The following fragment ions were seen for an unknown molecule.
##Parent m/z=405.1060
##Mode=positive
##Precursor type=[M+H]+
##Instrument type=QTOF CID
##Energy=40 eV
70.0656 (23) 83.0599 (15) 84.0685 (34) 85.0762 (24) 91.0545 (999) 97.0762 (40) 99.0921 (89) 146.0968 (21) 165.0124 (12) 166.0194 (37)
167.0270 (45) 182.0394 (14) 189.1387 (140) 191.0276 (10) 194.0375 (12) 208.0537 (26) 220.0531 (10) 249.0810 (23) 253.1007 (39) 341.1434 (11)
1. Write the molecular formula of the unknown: C18H20N4O3S2
2. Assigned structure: O=c1[nH]c(CN2CCN(S(=O)(=O)Cc3ccccc3)CC2)nc2ccsc12
